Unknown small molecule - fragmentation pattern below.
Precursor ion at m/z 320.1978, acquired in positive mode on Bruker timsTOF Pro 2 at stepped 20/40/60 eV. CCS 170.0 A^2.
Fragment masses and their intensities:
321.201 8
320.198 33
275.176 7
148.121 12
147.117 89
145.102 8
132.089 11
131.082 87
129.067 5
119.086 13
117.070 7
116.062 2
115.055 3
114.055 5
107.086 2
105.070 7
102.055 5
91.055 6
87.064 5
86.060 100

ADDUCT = [M+H]+
FRAGMENTS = 275.176 C16H23N2O2+; 147.117 C11H15+; 145.102 C11H13+; 131.082 C5H11N2O2+; 119.086 C9H11+; 117.070 C9H9+; 105.070 C8H9+; 86.060 C4H8NO+
NEUTRAL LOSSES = CH3NO (formamide (or NH3 + CO)) to 275.176
DIAGNOSTIC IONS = 91.055 = benzyl/tropylium
FORMULA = C17H25N3O3
SMILES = Cc1cc(C)c(CCNC(=O)N2CCOC(C(N)=O)C2)c(C)c1
